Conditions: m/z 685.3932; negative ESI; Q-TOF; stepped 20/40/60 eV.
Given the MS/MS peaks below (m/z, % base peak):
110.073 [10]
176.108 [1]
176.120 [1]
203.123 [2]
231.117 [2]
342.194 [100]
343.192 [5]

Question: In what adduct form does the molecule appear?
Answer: [2M-H]-
Question: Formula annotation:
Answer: C18H25N5O2
Question: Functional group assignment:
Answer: amide; aniline nitrogen; benzene ring; pyrazole
Question: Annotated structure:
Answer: Cc1cc(NC(=O)CNc2ccc(C(=O)NC(C)(C)C)cc2)n(C)n1
